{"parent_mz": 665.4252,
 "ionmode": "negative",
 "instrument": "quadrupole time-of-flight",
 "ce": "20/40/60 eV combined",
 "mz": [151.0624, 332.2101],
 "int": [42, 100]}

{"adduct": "[2M-H]-", "formula": "C17H27N5O2", "smiles": "CCc1nc(CNC(=O)N2CC3(CCC3)C2C2CCOCC2)n[nH]1"}
